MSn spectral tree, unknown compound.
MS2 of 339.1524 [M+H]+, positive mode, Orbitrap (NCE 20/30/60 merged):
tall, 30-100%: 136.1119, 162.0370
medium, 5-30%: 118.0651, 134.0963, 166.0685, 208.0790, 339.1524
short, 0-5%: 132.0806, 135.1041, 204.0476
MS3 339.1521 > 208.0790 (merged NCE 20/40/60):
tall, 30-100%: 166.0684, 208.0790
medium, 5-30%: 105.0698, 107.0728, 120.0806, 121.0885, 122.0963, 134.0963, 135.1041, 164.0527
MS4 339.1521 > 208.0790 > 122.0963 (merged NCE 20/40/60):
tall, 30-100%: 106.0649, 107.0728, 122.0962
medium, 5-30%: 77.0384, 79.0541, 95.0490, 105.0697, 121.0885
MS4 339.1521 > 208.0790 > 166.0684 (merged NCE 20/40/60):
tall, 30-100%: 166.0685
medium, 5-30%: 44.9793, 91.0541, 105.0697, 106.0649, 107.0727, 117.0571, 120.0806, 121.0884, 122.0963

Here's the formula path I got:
C20H23N2OS+ -(C9H9N)-> C11H14NOS+ -(C3H2OS)-> C8H12N+
C20H23N2OS+ -(C9H9N)-> C11H14NOS+ -(C2H2O)-> C9H12NS+
Formula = C20H22N2OS
Smiles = Cc1cc(C)c(NC(=O)CSc2cn(C)c3ccccc23)c(C)c1
